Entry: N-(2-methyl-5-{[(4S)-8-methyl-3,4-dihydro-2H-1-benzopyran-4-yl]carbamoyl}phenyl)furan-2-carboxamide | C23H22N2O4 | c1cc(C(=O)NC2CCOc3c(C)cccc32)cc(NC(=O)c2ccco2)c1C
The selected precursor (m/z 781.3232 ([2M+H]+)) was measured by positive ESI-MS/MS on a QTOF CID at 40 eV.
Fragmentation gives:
147.0810; 85% C10H11O+
228.0663; 27% C13H10NO3+
245.0925; 100% C13H13N2O3+
391.1644; 13% C23H23N2O4+
CCS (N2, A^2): 286.1
